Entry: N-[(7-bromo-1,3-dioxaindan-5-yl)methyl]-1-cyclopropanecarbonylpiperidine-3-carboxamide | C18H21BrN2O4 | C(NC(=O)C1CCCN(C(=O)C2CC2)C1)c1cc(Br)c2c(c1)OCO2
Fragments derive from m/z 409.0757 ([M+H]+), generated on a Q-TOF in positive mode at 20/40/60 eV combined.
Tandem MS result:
78.0465 7 C6H6+
84.0808 16 C5H10N+
112.0761 12 C6H10NO+
152.1074 7 C9H14NO+
180.1029 9 C10H14NO2+
212.9551 100 C8H6BrO2+
341.0494 3 C14H18BrN2O3+
409.0771 25 C18H22BrN2O4+
